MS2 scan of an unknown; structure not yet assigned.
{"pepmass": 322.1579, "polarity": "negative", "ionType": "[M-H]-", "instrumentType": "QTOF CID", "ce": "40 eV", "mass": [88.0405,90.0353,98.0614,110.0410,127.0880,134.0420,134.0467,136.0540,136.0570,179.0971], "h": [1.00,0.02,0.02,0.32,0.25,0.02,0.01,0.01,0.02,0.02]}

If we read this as [M-H]-, the neutral should be 322.1579 + 1.0073 = 323.1652 Da.
29 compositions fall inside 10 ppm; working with C16H22FN3O3 (+2.0 ppm; RDBE 7).
Peak-by-peak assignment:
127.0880 C6H11N2O-, loss of C10H10FNO2
110.0410 C6H5FN-, loss of C10H16N2O3
88.0405 C3H6NO2-, loss of C13H15FN2O
Everything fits c1cc(F)ccc1N1CCN(C(C)C(=O)NC(C)C(=O)O)CC1, a C16H22FN3O3 molecule.
FYI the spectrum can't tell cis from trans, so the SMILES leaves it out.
